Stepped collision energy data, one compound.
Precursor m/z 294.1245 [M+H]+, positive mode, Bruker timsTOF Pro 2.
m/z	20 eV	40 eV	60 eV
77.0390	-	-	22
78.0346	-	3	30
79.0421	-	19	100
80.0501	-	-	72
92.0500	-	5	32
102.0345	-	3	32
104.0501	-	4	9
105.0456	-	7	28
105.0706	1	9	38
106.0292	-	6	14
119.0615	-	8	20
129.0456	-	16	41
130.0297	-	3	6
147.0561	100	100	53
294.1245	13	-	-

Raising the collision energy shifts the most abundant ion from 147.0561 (C8H7N2O+) to 79.0421 (C5H5N+).
Fragments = 147.0561 C8H7N2O+, 129.0456 C8H5N2+, 119.0615 C7H7N2+, 105.0706 C8H9+, 102.0345 C7H4N+, 80.0501 C5H6N+, 79.0421 C5H5N+, 78.0346 C5H4N+
Formula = C17H15N3O2
Smiles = Cc1ccc(CNC(=O)c2cc(-c3cccnc3)on2)cc1
